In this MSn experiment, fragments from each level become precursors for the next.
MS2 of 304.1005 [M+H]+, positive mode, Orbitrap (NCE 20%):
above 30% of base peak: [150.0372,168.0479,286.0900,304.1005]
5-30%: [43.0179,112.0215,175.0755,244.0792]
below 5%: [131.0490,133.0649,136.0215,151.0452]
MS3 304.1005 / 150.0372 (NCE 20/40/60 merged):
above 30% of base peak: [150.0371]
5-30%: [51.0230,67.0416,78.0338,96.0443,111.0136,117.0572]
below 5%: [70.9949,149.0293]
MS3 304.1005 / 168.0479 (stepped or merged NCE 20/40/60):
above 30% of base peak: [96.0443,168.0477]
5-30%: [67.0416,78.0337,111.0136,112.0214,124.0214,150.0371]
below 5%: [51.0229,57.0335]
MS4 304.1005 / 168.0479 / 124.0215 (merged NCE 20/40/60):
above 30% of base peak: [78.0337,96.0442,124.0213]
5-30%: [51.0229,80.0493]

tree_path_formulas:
C16H18NO3S+, minus C8H10O3 gives C8H8NS+
C16H18NO3S+, minus C8H8O2 gives C8H10NOS+, minus C2H4O gives C6H6NS+
1. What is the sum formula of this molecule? C16H17NO3S
2. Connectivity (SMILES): CC(=O)c1ccc(OCC(O)CSc2ccccn2)cc1
